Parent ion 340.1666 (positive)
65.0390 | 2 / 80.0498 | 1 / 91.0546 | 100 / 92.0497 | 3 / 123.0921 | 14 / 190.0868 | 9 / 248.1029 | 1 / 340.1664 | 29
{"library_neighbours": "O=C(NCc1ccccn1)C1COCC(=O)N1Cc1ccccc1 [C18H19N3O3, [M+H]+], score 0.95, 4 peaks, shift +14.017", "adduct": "[M+H]+", "formula": "C19H21N3O3", "diagnostic_ions": "91.0546 = benzyl/tropylium", "name": "4-benzyl-N-methyl-5-oxo-N-[(pyridin-2-yl)methyl]morpholine-3-carboxamide", "smiles": "CN(Cc1ccccn1)C(=O)C1COCC(=O)N1Cc1ccccc1", "instrument": "Bruker timsTOF Pro 2", "collision_energy": "stepped 20/40/60 eV", "ccs": "176.4"}
